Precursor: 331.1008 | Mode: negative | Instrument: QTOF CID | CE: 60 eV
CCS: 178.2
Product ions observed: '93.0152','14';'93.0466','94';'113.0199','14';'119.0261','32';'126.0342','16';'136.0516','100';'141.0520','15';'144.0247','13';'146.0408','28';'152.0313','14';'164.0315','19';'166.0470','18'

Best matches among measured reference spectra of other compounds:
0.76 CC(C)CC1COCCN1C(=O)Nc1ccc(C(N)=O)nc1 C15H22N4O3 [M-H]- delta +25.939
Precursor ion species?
[M-H]-
Elemental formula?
C16H14F2N4O2
Can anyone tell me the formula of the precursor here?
C16H13F2N4O2-
Structural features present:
amide; urea; benzene ring; pyridine; aryl fluoride
Proposed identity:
N-(6-carbamoylpyridin-3-yl)-5,7-difluoro-1,2,3,4-tetrahydroisoquinoline-2-carboxamide
Output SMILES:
NC(=O)c1ccc(NC(=O)N2CCc3c(F)cc(F)cc3C2)cn1
